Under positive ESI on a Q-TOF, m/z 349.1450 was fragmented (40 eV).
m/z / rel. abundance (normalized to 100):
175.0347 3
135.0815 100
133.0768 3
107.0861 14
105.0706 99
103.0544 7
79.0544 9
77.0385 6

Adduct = [M+Na]+
Formula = C17H26O4S
Groups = sulfone; alcohol; methoxy; benzene ring
Smiles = OC1(CS(=O)(=O)Cc2cc(C)ccc2OC)CCC(C)CC1
Name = 1-{[(2-methoxy-5-methylphenyl)methanesulfonyl]methyl}-4-methylcyclohexan-1-ol
